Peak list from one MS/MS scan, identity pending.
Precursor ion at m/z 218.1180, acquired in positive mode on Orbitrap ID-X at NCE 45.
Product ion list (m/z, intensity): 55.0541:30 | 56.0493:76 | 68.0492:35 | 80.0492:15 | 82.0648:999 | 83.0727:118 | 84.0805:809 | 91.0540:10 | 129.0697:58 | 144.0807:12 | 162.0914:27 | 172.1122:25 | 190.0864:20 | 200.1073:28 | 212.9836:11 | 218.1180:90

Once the [M+H]+ adduct is accounted for, M = 218.1180 - 1.0073 = 217.1107 Da.
Mass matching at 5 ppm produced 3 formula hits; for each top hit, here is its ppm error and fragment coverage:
C6H15N7S -1.1 ppm, 92%
C13H15NO2 +2.0 ppm, 99%
C10H16FNO3 -3.2 ppm, 92%
m/z 129.0697 fits C13H15NO2 (as C10H9+) and rules out C6H15N7S.
C13H15NO2 (+2.0 ppm, RDBE 7) gives the best fit to the product ions.
MS2 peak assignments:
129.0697 C10H9+, loss of C3H7NO2
84.0805 C5H10N+, loss of C8H6O2; tetrahydropyridinium (piperidine type)
83.0727 C5H9N+, loss of C8H7O2
82.0648 C5H8N+, loss of C8H8O2
56.0493 C3H6N+, loss of C10H10O2
For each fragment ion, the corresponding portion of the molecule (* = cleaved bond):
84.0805 *C1CCCCN1*
83.0727 *C1CCCCN1*
82.0648 *C1CCCCN1*
Annotation: O=C1C=C2C=CC3CC2(O1)C1CCCCN31, C13H15NO2
To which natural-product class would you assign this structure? Alkaloids > Lysine alkaloids > Quinolizidine alkaloids
Exam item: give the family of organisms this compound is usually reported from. Phyllanthaceae
